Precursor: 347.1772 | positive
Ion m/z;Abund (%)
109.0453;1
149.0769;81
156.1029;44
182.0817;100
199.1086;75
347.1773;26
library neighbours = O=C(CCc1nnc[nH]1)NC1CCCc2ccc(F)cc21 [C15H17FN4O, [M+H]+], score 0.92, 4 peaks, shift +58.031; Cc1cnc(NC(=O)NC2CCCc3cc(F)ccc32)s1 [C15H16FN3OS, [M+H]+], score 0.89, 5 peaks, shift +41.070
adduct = [M+H]+
neutral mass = 346.1693
formula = C19H23FN2O3
groups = lactone, urea, benzene ring, piperidine, aryl fluoride
smiles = O=C(NC1CCCc2cc(F)ccc21)N1CCC2(CCOC2=O)CC1
instrument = Bruker timsTOF Pro 2
collision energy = 20 eV
ccs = 180.2
